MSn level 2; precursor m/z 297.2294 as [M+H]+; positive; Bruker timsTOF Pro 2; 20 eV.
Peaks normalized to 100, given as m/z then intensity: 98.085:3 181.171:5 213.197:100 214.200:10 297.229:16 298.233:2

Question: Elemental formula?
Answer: C15H28N4O2
Question: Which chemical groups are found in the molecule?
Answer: methoxy, tertiary amine, piperazine
Question: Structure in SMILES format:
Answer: CCC(C)C(CN1CCN(C)C(c2nc(C)no2)C1)OC
